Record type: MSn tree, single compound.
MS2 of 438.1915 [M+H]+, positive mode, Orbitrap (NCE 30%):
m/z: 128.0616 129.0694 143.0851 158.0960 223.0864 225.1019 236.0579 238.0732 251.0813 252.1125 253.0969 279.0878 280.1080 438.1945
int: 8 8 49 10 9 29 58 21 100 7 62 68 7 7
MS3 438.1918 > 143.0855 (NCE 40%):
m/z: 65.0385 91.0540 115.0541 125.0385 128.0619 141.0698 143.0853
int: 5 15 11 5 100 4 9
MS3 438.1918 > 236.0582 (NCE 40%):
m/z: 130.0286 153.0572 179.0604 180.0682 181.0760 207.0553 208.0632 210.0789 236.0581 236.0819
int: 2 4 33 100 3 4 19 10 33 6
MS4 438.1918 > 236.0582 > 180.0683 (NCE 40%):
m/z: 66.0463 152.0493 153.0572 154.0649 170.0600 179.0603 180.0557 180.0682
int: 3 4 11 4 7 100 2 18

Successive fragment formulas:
C26H24N5O2+ -(C15H13N5O2)-> C11H11+
1. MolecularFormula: C26H23N5O2
2. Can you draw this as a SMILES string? c1cccc(OC)c1-n1nnc(C(=O)N2CC=C(c3ccccc3)CC2)c1-c1ccccn1
